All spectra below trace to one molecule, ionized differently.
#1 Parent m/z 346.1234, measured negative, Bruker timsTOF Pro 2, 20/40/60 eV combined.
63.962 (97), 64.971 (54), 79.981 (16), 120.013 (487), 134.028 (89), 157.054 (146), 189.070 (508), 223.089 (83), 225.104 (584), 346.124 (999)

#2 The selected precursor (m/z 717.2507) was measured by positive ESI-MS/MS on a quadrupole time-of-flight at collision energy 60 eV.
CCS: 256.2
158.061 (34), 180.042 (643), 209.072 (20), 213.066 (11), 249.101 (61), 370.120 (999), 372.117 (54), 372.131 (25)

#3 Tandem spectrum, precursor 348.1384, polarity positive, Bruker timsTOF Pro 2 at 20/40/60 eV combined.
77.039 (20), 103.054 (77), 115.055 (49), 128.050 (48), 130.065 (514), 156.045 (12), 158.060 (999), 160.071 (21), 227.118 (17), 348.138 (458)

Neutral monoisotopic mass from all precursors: 347.1307 from 346.1234 as [M-H]-; 347.1307 from 717.2507 as [2M+Na]+; 347.1311 from 348.1384 as [M+H]+.
Question: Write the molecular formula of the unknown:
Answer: C17H21N3O3S
Question: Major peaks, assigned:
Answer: from the [M+H]+ precursor, 158.060 C10H8NO+; 130.065 C9H8N+; 128.050 C9H6N+
Question: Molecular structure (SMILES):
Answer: O=c1[nH]c2ccccc2cc1CN1CCC(S(=O)(=O)NC2CC2)C1
